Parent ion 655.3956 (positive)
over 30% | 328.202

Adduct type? [2M+H]+
Molecular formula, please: C19H25N3O2
Assign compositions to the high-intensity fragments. 328.202 C19H26N3O2+
MS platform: Bruker timsTOF Pro 2
Collision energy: 20 eV
Collision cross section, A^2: 243.4
